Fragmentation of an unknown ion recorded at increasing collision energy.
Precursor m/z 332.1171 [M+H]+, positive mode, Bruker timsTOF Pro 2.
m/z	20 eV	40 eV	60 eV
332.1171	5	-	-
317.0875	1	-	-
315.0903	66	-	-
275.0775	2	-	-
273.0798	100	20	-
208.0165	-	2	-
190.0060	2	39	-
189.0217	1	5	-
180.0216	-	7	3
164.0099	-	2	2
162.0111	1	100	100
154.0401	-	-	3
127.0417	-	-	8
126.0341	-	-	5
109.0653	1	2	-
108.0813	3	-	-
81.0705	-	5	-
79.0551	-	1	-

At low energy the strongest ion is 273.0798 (C15H14ClN2O+), but at high energy 162.0111 (C9H5ClN+) outgrows it.
Fragment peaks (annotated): 315.0903 C17H16ClN2O2+, 273.0798 C15H14ClN2O+, 190.0060 C10H5ClNO+, 162.0111 C9H5ClN+. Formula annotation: C17H18ClN3O2. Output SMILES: NC(=O)CC1CCCCN1C(=O)c1nc2ccccc2cc1Cl.
